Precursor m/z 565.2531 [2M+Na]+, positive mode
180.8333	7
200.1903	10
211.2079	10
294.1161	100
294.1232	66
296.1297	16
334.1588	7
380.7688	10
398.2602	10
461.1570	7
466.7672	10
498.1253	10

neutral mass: 271.1321
formula: C15H17N3O2
instrument: Bruker timsTOF Pro 2
collision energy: 60 eV
ccs: 226.2
